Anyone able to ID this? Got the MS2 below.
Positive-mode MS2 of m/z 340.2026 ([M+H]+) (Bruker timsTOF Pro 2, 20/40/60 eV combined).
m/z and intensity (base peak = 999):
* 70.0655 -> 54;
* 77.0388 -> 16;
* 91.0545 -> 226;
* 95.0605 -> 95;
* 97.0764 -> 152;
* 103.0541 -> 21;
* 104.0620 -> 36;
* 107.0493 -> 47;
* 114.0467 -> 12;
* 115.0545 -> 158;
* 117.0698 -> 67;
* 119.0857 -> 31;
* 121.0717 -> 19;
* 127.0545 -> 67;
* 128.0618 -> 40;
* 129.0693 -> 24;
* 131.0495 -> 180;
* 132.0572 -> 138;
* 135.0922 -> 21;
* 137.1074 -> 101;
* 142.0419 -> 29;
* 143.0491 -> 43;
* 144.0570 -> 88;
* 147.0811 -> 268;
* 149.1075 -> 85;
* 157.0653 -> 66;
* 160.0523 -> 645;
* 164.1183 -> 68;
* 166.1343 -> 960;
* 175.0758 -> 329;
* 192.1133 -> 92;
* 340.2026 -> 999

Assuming [M+H]+, subtracting the adduct gives 340.2026 - 1.0073 = 339.1953 Da for the neutral.
10 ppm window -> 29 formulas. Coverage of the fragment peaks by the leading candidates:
C17H26FN3O3 -1.5 ppm, 95%
C20H25N3O2 +1.9 ppm, 100%
C15H26ClN7 +4.4 ppm, 98%
C17H29N3O2S -8.0 ppm, 95%
best_formula=C20H25N3O2 ppm_error=+1.9 rdbe=10
How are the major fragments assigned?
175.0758 C11H11O2+, loss of C9H15N3
166.1343 C9H16N3+, loss of C11H10O2
160.0523 C8H6N3O+, loss of C12H20O
147.0811 C10H11O+, loss of C10H15N3O
132.0572 C7H6N3+, loss of C13H20O2
131.0495 C9H7O+, loss of C11H19N3O
115.0545 C9H7+, loss of C11H19N3O2
97.0764 C5H9N2+, loss of C15H17NO2
91.0545 C7H7+, loss of C13H19N3O2; benzyl/tropylium
Give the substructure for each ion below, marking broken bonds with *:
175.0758 *C(=O)C1CC1c1ccccc1OC
166.1343 *N1CCCC(c2cc(C)[nH]n2)C1
147.0811 *C1CC1c1ccccc1OC
131.0495 *Oc1ccccc1C1CC1*
We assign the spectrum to 1-[2-(2-methoxyphenyl)cyclopropanecarbonyl]-3-(5-methyl-1H-pyrazol-3-yl)piperidine, formula C20H25N3O2, SMILES COc1ccccc1C1CC1C(=O)N1CCCC(c2cc(C)[nH]n2)C1.
